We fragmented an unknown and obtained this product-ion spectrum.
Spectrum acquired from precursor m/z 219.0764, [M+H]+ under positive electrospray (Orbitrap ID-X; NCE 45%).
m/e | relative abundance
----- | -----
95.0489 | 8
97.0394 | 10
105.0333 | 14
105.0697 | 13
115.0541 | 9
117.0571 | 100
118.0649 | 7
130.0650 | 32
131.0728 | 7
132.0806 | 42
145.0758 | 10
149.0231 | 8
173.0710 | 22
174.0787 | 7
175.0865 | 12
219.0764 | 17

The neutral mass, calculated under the [M+H]+ assumption, is 219.0764 - 1.0073 = 218.0691 Da.
For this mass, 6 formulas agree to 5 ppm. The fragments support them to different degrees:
C11H10N2O3 -0.1 ppm, 100%
C9H12F2N2S +0.9 ppm, 59%
C6H11ClN6O +3.8 ppm, 6%
Under C11H10N2O3, m/z 173.0710 reads as C10H9N2O+; under C9H12F2N2S it has no valid formula.
C11H10N2O3 (-0.1 ppm, RDBE 8) gives the best fit to the product ions.
Formulas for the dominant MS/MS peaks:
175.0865 C10H11N2O+, loss of carbon dioxide (CO2)
173.0710 C10H9N2O+, loss of formic acid (or H2O + CO) (CH2O2)
145.0758 C9H9N2+, loss of C2H2O3
105.0333 C7H5O+, loss of C4H6N2O2; benzoyl
97.0394 C4H5N2O+, loss of C7H6O2
Note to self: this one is Cc1c[nH]c(=O)n1-c1ccc(C(=O)O)cc1, C11H10N2O3.
